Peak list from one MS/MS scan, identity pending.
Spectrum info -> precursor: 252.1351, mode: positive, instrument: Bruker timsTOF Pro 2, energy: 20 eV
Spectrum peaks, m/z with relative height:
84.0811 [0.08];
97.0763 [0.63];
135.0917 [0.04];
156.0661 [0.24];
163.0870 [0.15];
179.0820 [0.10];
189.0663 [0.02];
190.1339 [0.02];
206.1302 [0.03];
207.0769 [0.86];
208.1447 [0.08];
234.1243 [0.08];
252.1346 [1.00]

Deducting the [M+H]+ adduct from the precursor gives 252.1351 - 1.0073 = 251.1278 Da.
Searched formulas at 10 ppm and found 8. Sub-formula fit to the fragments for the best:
C12H17N3O3 +3.3 ppm, 98%
C10H19F2N3S +4.2 ppm, 67%
C10H14FN7 -6.6 ppm, 33%
C7H18ClN7O +6.7 ppm, 35%
m/z 163.0870 fits C9H11N2O+ from C12H17N3O3 but has no sub-formula in C10H19F2N3S.
Note: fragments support C12H17N3O3 best. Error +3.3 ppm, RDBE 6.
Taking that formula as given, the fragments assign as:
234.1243 C12H16N3O2+, loss of water (H2O)
208.1447 C11H18N3O+, loss of carbon dioxide (CO2)
207.0769 C10H11N2O3+, loss of dimethylamine or ethylamine (C2H7N)
179.0820 C9H11N2O2+, loss of C3H7NO
163.0870 C9H11N2O+, loss of C3H7NO2
156.0661 C7H10NO3+, loss of C5H8N2
135.0917 C8H11N2+, loss of C4H7NO3
97.0763 C5H9N2+, loss of C7H9NO3
84.0811 C5H10N+, loss of C7H8N2O3
The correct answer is rac-(2R,3R)-1-ethyl-2-(1-ethyl-1H-imidazol-2-yl)-5-oxopyrrolidine-3-carboxylic acid, C12H17N3O3, SMILES CCN1C(=O)CC(C(=O)O)C1c1nccn1CC.
